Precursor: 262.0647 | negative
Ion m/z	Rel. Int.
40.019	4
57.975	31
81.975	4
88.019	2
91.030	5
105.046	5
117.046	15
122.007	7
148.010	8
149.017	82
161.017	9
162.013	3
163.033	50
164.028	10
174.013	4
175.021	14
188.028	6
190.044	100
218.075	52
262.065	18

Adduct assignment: [M-H]-
Formulas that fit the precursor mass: C6H16Cl2FN5O (+1.5 ppm), C5H16ClFN5O2P (+2.1 ppm), C14H14ClNO2 (+2.5 ppm), C12H13N3O2S (-3.3 ppm), C10H7F2N7 (-4.3 ppm); 13 CHNOPSFCl formulas within 5 ppm
Provide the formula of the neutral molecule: C12H13N3O2S
Main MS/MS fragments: 218.075 C11H12N3S-; 190.044 C9H8N3S-; 149.017 C7H5N2S-
Candidate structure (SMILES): c12ncnc(N3CCCC3C(=O)O)c1cc(C)s2
Instrument: Orbitrap ID-X, MSn scans merged into one pseudo-MS2
Which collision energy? NCE 20/30/40/60 merged
